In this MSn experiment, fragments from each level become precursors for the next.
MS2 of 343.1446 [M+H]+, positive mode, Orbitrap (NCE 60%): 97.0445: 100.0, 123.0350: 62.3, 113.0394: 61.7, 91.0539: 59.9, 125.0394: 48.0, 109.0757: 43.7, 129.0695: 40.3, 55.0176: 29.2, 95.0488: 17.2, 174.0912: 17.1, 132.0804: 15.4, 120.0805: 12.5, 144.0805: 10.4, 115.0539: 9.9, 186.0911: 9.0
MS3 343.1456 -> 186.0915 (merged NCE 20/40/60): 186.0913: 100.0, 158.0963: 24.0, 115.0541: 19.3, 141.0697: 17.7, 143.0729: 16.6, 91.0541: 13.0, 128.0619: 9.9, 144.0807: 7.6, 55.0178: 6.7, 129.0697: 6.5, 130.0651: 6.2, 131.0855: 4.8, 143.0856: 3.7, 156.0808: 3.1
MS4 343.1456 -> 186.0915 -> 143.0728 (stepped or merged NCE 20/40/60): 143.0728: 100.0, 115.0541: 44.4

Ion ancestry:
C19H20FN2O3+ -(C7H8FNO2)-> C12H12NO+ -(C2H3O)-> C10H9N+
MolecularFormula:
C19H19FN2O3
Assigned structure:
C1(c2ccccc2)NC(=O)CCC1NC(=O)COc1ccc(F)cc1
